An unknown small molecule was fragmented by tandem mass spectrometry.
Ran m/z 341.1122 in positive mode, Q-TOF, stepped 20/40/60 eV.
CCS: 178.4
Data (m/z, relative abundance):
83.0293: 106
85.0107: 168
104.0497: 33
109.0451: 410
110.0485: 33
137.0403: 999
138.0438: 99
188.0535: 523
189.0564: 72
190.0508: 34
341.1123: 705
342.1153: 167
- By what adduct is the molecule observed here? [M+H]+
- Mass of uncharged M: 340.1046
- Ion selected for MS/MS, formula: C19H18FN2OS+
- What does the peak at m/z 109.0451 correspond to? C7H6F+
- Molecular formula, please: C19H17FN2OS
- Resolved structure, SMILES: Cc1cccc(C(=O)NCCc2csc(-c3ccccc3)n2)c1F
